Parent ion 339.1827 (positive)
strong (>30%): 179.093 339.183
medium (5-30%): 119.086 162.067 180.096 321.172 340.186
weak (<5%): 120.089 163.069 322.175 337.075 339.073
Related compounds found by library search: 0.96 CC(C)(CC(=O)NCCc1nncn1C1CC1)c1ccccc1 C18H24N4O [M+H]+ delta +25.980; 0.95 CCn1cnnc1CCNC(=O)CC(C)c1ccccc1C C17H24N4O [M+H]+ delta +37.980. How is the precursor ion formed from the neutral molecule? [M+H]+. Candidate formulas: C19H22N4O2 (+3.4 ppm), C14H23ClN8 (+5.9 ppm), C16H32ClO3P (-6.9 ppm), C16H23F5N2 (-8.0 ppm); 37 CHNOPSFCl formulas within 10 ppm. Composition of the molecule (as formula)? C19H22N4O2. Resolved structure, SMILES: C(C)(C)(CC(=O)NCCc1nnc(-c2ccco2)[nH]1)c1ccccc1. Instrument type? Bruker timsTOF Pro 2. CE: 20 eV. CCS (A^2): 178.2.
